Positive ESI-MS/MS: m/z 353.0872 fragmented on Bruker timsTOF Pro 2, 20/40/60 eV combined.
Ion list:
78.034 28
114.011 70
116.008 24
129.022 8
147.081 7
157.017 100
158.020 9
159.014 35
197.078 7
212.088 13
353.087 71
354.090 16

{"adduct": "[M+H]+", "neutral_mass": "352.0790", "precursor_ion": "C17H16ClF2N2O2+", "fragments": "212.088 C11H12F2NO+, 157.017 C6H6ClN2O+, 129.022 C5H6ClN2+, 114.011 C5H5ClN+, 78.034 C5H4N+", "formula": "C17H15ClF2N2O2", "rdbe": "10", "groups": "amide; benzene ring; pyridine; aryl chloride", "smiles": "O=C(NC1CCCc2cc(OC(F)F)ccc21)c1ccncc1Cl", "name": "3-chloro-N-[6-(difluoromethoxy)-1,2,3,4-tetrahydronaphthalen-1-yl]pyridine-4-carboxamide"}
